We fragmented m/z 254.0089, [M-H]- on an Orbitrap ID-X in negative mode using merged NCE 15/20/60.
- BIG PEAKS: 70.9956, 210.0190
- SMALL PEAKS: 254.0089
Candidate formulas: C11H7F2NO2S (-1.5 ppm), C7H6N5O4P (+1.7 ppm), C8H5F4NO4 (+2.8 ppm); 10 CHNOPSFCl formulas within 5 ppm
Suggest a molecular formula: C11H7F2NO2S
Anyone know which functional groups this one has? carboxylic acid, benzene ring, thiazole, aryl fluoride
Structure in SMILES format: O=C(O)Cc1csc(-c2ccc(F)c(F)c2)n1
